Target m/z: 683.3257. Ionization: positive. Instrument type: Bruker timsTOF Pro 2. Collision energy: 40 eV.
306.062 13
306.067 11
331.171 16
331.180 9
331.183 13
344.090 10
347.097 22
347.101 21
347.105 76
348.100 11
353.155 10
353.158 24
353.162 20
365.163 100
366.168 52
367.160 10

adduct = [2M+Na]+
formula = C17H22N4O3
smiles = CC1Cc2c(nn(C)c2C(=O)NCc2ncoc2C2CC2)C(C)O1
